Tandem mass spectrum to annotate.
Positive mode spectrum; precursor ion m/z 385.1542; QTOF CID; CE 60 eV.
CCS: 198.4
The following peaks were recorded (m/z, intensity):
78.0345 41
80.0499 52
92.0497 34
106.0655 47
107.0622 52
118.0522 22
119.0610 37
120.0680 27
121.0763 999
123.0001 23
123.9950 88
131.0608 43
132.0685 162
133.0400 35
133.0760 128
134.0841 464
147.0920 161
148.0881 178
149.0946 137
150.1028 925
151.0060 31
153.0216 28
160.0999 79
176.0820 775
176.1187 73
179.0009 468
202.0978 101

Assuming [M+H]+, subtracting the adduct gives 385.1542 - 1.0073 = 384.1469 Da for the neutral.
Mass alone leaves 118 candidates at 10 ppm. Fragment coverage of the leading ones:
C14H18F2N8O3 -0.2 ppm, 100%
C16H24N4O5S +0.5 ppm, 100%
C19H21ClN6O +1.0 ppm, 100%
Although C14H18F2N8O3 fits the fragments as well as C19H21ClN6O does, the formula is C19H21ClN6O (+1.0 ppm, RDBE 12).
Diagnostic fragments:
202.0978 C11H12N3O+, loss of C8H10ClN3
179.0009 C8H4ClN2O+, loss of C11H18N4
176.0820 C9H10N3O+, loss of C10H12ClN3
150.1028 C8H12N3+, loss of C11H10ClN3O
147.0920 C9H11N2+, loss of C10H11ClN4O
134.0841 C8H10N2+, loss of C11H12ClN4O
133.0760 C8H9N2+, loss of C11H13ClN4O
132.0685 C8H8N2+, loss of C11H14ClN4O
121.0763 C7H9N2+, loss of C12H13ClN4O
Fragment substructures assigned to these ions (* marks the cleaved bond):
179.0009 *C(=O)c1n[nH]c2ccc(Cl)cc12
Here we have 5-chloro-N-{[2-(4-methylpiperazin-1-yl)pyridin-4-yl]methyl}-1H-indazole-3-carboxamide, C19H21ClN6O, whose SMILES is c1cnc(N2CCN(C)CC2)cc1CNC(=O)c1n[nH]c2ccc(Cl)cc12.
